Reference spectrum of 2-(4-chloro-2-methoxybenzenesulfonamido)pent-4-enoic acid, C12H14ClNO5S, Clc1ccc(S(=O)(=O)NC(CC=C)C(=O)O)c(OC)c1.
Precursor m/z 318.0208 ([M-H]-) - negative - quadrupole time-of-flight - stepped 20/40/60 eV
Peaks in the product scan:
77.9658, 4; 141.0080, 25; 187.9584, 4; 190.9578, 2; 204.9737, 100; 219.9840, 61; 318.0204, 69
